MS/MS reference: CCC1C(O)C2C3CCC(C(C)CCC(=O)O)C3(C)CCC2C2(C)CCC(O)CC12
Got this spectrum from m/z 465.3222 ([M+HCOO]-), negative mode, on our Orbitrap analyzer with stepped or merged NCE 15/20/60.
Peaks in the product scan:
1) 44.9977  18 = CHO2-
2) 401.3047  3 = C26H41O3-
3) 419.3163  100 = C26H43O4-
4) 437.3268  3
5) 465.3233  5
